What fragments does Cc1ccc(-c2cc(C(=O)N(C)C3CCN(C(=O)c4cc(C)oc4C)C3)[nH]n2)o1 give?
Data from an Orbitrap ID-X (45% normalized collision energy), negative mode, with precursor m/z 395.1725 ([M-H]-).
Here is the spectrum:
strong (>30%): 147.0563 [C8H7N2O-]
medium (5-30%): 41.9981 [CNO-] 80.0502 [C5H6N-] 92.0502 [C6H6N-] 106.0296 [C6H4NO-] 119.0612 [C7H7N2-] 138.0558 [C7H8NO2-] 199.0878 204.0779 [C10H10N3O2-]
weak (<5%): 105.0455 [C6H5N2-] 123.0324 [C6H5NO2-] 187.0877 [C11H11N2O-]
